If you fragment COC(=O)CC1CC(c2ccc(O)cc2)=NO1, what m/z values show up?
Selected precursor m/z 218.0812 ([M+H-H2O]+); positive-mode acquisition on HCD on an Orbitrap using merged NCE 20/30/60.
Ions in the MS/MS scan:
65.0384,395 / 71.0490,40 / 99.0439,95 / 103.0539,39 / 111.0438,77 / 130.0648,47 / 131.0490,77 / 133.0522,282 / 146.0600,76 / 158.0602,91 / 159.0679,120 / 160.0392,73 / 175.0632,64 / 176.0709,262 / 186.0551,490 / 218.0816,999
